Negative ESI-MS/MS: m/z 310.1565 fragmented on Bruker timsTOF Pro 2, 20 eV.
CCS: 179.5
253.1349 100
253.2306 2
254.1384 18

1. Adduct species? [M-H]-
2. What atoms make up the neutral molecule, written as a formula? C18H21N3O2
3. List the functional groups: amide, urea, benzene ring, piperidine
4. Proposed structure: CNC(=O)N1CCCC(NC(=O)c2ccc3ccccc3c2)C1
